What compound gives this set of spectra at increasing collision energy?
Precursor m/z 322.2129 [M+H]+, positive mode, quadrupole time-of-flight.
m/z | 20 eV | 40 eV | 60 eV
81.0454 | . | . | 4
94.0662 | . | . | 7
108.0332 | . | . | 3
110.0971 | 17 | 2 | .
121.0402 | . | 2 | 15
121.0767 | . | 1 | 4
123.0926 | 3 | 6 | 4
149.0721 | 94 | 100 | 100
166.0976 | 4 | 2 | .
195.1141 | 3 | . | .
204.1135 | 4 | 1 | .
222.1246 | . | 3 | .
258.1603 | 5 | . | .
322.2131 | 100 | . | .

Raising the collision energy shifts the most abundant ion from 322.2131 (C17H28N3O3+) to 149.0721 (C8H9N2O+).
Q: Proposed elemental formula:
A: C17H27N3O3
Q: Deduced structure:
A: CCOC1CC(O)(CNC(=O)c2cnn3c2CCCC3)C1(C)C
